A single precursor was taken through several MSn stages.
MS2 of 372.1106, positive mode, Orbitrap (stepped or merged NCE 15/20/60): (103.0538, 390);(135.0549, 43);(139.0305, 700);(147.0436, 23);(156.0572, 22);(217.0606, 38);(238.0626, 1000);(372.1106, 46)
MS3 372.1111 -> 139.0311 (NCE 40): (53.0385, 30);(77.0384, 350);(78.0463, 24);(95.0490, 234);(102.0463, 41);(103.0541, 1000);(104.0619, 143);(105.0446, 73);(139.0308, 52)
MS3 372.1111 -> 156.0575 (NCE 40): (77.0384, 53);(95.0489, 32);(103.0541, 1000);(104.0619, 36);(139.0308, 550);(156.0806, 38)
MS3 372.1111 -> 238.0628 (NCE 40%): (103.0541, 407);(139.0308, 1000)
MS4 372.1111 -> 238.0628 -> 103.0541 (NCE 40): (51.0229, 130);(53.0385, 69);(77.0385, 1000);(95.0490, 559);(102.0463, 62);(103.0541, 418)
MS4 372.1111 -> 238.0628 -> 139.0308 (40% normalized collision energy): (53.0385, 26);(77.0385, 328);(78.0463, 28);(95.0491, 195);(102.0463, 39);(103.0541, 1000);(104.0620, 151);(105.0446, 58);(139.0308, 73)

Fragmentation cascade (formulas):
C19H19ClN3O3+ -(C11H11N3O3)-> C8H8Cl+
C19H19ClN3O3+ -(C11H8N2O3)-> C8H11ClN+
C19H19ClN3O3+ -(C7H6N2O)-> C12H13ClNO2+ -(C4H6ClNO2)-> C8H7+
C19H19ClN3O3+ -(C7H6N2O)-> C12H13ClNO2+ -(C4H5NO2)-> C8H8Cl+
Question: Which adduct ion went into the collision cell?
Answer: [M+H]+
Question: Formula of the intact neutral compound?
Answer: C19H18ClN3O3
Question: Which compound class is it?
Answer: Organoheterocyclic compounds > Benzisoxazoles
Question: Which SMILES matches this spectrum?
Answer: O=C(CCC(=O)Nc1noc2ccccc12)NCCc1ccc(Cl)cc1
Question: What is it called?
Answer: N-(1,2-BENZOXAZOL-3-YL)-N'-[2-(4-CHLOROPHENYL)ETHYL]BUTANEDIAMIDE
